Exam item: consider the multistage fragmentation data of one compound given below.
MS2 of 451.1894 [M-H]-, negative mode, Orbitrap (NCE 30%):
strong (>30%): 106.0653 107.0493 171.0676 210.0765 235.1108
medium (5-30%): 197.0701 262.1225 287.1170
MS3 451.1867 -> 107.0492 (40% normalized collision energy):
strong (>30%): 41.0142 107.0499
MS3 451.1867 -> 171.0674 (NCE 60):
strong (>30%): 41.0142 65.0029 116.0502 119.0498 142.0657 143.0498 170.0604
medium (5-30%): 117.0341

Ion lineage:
C26H23N6O2- -(C17H16N2O2)-> C9H7N4-
Formula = C26H24N6O2
Smiles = CC1=C(C(=O)Nc2ccccc2C)C(c2ccccc2OCc2ccccc2)n2nnnc2N1
Name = 7-[2-(benzyloxy)phenyl]-5-methyl-N-(2-methylphenyl)-4,7-dihydrotetraazolo[1,5-a]pyrimidine-6-carboxamide
